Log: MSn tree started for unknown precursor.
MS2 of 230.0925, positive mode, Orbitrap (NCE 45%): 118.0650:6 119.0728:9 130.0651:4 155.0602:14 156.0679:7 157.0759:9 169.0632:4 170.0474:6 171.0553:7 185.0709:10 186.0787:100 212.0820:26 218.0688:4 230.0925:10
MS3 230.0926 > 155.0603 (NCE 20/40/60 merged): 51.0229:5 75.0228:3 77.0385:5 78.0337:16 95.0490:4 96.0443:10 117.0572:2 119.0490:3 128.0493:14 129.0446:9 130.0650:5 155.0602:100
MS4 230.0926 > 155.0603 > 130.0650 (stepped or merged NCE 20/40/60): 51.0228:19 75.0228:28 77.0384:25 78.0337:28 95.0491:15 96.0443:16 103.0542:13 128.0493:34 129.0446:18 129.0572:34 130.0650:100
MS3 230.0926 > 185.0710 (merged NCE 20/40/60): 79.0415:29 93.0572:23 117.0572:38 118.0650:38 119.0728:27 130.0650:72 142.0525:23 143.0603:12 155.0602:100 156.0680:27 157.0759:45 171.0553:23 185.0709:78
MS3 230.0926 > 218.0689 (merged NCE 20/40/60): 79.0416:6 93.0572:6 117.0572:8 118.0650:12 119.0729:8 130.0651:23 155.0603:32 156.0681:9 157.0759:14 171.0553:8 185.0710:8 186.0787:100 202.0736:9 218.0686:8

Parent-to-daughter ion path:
C12H12N3O2+ -(C2H5NO2)-> C10H7N2+
C12H12N3O2+ -(CH3NO)-> C11H9N2O+
1. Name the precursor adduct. [M+H]+
2. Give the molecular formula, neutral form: C12H11N3O2
3. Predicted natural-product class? Alkaloids; Nicotinic acid alkaloids
4. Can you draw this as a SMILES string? COc1cc(C=NO)nc(-c2ccccn2)c1
5. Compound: (E)-4-Methoxy(2,2'-bipyridine)-6-carboxaldehyde oxime
